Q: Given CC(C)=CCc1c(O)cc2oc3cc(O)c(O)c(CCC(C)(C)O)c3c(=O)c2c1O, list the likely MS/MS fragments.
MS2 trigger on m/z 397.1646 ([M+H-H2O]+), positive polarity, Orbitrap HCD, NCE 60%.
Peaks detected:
- s (above 30% of base peak): 257.0444 [C14H9O5+] 285.0396 [C15H9O6+]
- m (5-30%): 229.0498 [C13H9O4+] 286.0472 [C15H10O6+]
- w (below 5%): 308.0675 [C18H12O5+] 294.0529 [C17H10O5+] 341.1010 [C19H17O6+] 323.0907 [C19H15O5+]
